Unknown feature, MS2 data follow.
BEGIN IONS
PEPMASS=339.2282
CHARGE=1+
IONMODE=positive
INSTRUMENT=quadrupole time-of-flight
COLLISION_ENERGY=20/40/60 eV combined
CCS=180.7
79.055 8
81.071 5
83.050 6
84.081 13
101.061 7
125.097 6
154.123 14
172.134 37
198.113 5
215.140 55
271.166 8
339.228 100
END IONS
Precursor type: [M+H]+. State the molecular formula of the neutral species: C18H30N2O4. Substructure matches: urea; morpholine. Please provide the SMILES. CC1(C)CN(C(=O)NC2CCOC3(CCC3)C2)CC2(CCOC2)O1.
